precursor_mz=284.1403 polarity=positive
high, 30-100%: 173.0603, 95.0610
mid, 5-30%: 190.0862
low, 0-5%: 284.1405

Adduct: [M+H]+
Formula: C16H17N3O2
Fragments: 190.0862 C11H12NO2+; 173.0603 C11H9O2+; 95.0610 C5H7N2+
Smiles: CCc1ccc2occ(C(=O)NC(C)c3cc[nH]n3)c2c1
Instrument: Bruker timsTOF Pro 2
Collision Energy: 20 eV
Ccs: 168.4
